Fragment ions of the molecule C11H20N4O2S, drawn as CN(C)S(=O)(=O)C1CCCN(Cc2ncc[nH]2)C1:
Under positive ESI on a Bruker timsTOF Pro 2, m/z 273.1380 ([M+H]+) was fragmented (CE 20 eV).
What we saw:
- tall (over 30%): 193.101,205.101,273.139
- medium (5 to 30%): 84.082,164.119,228.081
- short (up to 5%): 96.082
CCS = 158.1
